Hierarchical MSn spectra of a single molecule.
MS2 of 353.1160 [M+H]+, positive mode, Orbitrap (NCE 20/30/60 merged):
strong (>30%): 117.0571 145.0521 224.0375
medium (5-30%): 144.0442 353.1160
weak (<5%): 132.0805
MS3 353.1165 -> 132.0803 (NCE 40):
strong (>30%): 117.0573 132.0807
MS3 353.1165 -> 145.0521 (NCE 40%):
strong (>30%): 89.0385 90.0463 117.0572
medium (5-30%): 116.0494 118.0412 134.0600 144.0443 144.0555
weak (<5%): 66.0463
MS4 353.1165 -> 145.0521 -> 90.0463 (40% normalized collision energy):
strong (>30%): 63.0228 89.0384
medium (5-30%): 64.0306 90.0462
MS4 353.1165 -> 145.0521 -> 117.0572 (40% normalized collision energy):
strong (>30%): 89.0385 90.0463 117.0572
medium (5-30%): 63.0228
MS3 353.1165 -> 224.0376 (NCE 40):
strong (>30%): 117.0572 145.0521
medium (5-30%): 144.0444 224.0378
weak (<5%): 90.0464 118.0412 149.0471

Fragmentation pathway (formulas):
C16H21N2O5S+ -(C7H11NO5S)-> C9H10N+
C16H21N2O5S+ -(C7H14NO4S)-> C9H7NO+ -(C2HNO)-> C7H6+
C16H21N2O5S+ -(C7H14NO4S)-> C9H7NO+ -(CO)-> C8H7N+
C16H21N2O5S+ -(C6H11NO2)-> C10H10NO3S+
Proposed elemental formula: C16H20N2O5S
Connectivity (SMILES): CS(=O)(=O)N1CCc2cc(C(=O)N3CCCC(C(=O)O)C3)ccc21
